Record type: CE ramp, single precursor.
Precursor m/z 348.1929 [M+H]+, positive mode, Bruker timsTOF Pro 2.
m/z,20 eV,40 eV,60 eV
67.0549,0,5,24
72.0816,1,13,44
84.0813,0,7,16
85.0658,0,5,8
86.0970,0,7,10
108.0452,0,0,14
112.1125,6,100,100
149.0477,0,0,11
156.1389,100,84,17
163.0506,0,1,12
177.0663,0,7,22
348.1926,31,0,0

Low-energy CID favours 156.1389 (C9H18NO+), whereas high-energy CID favours 112.1125 (C7H14N+).
Q: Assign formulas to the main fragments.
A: 177.0663 C9H9N2O2+; 163.0506 C8H7N2O2+; 156.1389 C9H18NO+; 149.0477 C8H7NO2+; 112.1125 C7H14N+; 108.0452 C6H6NO+; 84.0813 C5H10N+; 72.0816 C4H10N+
Q: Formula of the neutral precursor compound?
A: C18H25N3O4
Q: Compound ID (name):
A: 3-methyl-N-(3-methyl-2-oxo-2,3-dihydro-1,3-benzoxazol-5-yl)-2-[(oxan-4-yl)amino]butanamide
Q: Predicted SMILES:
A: CC(C)C(NC1CCOCC1)C(=O)Nc1ccc2oc(=O)n(C)c2c1
